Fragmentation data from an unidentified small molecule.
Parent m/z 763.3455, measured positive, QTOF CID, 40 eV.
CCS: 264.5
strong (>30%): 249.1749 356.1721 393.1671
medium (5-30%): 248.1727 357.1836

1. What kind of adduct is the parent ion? [2M+Na]+
2. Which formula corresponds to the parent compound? C15H26N6O3S
3. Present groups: amide, tertiary amine, sulfonamide, piperazine
4. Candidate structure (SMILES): Cn1nncc1S(=O)(=O)N1CCN(CC(=O)N2CCCCCC2)CC1
